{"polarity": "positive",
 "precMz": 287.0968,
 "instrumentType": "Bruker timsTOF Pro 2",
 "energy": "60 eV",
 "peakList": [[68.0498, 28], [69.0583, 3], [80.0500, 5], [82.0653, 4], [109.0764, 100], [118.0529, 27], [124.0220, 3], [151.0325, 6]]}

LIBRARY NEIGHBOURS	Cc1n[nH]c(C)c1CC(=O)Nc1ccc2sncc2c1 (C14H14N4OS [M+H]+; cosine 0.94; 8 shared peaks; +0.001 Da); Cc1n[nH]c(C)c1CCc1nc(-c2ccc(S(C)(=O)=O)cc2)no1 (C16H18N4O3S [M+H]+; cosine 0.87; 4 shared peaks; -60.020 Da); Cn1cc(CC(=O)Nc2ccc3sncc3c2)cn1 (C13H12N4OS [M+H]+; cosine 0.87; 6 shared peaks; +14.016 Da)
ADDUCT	[M+H-H2O]+
CANDIDATE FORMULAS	C11H17FN4O3S (-1.5 ppm), C7H19ClFN6O2P (+7.0 ppm), C11H20N4O2S2 (-8.8 ppm); 50 CHNOPSFCl formulas within 10 ppm
FORMULA	C11H17FN4O3S
FRAGMENTS	109.0764 C6H9N2+, 82.0653 C5H8N+, 80.0500 C5H6N+, 69.0583 C4H7N+, 68.0498 C4H6N+
SMILES	C(N)(=O)C1CC(F)CN1S(=O)(=O)c1c(C)nn(C)c1C
